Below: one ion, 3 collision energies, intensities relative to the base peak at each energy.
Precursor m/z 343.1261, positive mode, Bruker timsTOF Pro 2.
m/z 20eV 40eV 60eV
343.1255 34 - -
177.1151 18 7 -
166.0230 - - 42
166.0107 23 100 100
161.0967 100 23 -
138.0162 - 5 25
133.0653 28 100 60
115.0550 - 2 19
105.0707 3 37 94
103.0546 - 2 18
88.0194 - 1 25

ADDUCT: [M+H]+
FRAGMENTS: 177.1151 C11H15NO+; 166.0230 C9H4F2O+; 166.0107 C8H2F2NO+; 138.0162 C7H2F2N+; 133.0653 C9H9O+; 103.0546 C8H7+
FORMULA: C19H16F2N2O2
SMILES: CCOc1ccc(C2CC2NC(=O)c2c(F)cc(C#N)cc2F)cc1
NAME: 4-cyano-N-[(1R,2S)-2-(4-ethoxyphenyl)cyclopropyl]-2,6-difluorobenzamide
